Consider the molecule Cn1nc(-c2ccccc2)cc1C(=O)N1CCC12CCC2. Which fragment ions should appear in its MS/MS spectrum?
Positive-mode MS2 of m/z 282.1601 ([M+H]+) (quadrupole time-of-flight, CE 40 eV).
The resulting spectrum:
Strong: 158.0843 171.0920 185.0714 214.0980
Medium: 116.0500 130.0658 144.0811 157.0767
